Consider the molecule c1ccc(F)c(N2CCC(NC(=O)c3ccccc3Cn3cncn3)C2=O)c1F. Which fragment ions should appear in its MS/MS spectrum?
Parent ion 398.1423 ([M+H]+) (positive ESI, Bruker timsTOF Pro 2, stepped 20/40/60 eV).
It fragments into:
{398.143, 42}, {329.111, 100}, {196.058, 3}, {186.067, 38}, {160.077, 65}, {159.056, 11}, {142.047, 38}, {140.031, 6}, {133.066, 5}, {132.045, 4}, {116.050, 3}, {115.055, 3}
CCS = 185.8
